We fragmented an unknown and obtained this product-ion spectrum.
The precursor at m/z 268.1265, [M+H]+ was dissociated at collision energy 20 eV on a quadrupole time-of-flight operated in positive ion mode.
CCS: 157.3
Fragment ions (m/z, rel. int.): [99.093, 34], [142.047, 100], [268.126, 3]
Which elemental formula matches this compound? C13H15F2N3O
Top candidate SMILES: CCN(CCC#N)C(=O)CNc1cc(F)ccc1F
